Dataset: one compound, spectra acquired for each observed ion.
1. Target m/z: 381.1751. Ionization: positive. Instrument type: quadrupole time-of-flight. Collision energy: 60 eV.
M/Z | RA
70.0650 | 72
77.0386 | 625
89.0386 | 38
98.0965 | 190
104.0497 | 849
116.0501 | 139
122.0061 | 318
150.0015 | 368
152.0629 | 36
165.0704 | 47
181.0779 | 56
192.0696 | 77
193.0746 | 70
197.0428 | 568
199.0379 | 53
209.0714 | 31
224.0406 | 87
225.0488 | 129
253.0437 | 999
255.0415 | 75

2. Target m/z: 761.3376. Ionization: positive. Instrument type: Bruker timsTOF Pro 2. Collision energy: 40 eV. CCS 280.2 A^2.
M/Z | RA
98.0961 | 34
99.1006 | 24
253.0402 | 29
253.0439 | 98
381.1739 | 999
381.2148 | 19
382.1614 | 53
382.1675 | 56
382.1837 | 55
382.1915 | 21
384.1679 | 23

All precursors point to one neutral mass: 380.1678 from 381.1751 as [M+H]+; 380.1652 from 761.3376 as [2M+H]+.
formula: C21H24N4OS
fragments: from the [M+H]+ precursor, 253.0437 C14H9N2OS+; 225.0488 C13H9N2S+; 224.0406 C13H8N2S+; 98.0965 C6H12N+; 77.0386 C6H5+
smiles: CN1CCC(N(C)C(=O)c2cn(-c3ccccc3)nc2-c2cccs2)CC1
